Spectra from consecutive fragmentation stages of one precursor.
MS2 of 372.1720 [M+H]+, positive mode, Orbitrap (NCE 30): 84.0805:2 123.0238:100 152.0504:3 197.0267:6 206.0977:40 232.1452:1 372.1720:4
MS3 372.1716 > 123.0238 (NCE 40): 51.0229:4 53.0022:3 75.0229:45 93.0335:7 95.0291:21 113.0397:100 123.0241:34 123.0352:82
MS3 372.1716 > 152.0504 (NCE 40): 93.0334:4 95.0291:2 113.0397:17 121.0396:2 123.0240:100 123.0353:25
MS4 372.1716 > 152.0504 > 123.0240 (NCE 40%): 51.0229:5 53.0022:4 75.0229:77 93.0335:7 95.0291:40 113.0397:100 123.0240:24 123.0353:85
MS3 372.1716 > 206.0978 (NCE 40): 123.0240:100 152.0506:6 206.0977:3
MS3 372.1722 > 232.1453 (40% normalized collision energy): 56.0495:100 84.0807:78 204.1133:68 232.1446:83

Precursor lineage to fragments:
C20H23FN3O3+ -(C13H19N3O2)-> C7H4FO+
C20H23FN3O3+ -(C12H16N2O2)-> C8H7FNO+ -(CH3N)-> C7H4FO+
C20H23FN3O3+ -(C8H10N2O2)-> C12H13FNO+
formula: C20H22FN3O3
smiles: c1(C(=O)N2CCC(NC(=O)c3onc4c3CCCC4)CC2)ccccc1F
